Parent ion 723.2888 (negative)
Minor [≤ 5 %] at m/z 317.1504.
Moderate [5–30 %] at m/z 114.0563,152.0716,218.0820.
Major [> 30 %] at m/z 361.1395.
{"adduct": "[2M-H]-", "formula": "C18H22N2O6", "fragments": "361.1395 C18H21N2O6-; 317.1504 C17H21N2O4-; 218.0820 C12H12NO3-; 152.0716 C8H10NO2-; 114.0563 C5H8NO2-", "groups": "carboxylic acid, amide, lactam, methoxy, benzene ring, pyrrolidine", "name": "(2R)-1-[1-(2,4-dimethoxyphenyl)-5-oxopyrrolidine-3-carbonyl]pyrrolidine-2-carboxylic acid", "smiles": "COc1ccc(N2CC(C(=O)N3CCCC3C(=O)O)CC2=O)c(OC)c1", "instrument": "Bruker timsTOF Pro 2", "collision_energy": "stepped 20/40/60 eV", "ccs": "257.4"}
